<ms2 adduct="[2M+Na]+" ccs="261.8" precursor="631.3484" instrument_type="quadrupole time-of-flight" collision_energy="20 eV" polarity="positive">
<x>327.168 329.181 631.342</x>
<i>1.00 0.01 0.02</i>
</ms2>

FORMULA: C17H24N2O3
FRAGMENTS: 327.168 C17H24N2NaO3+
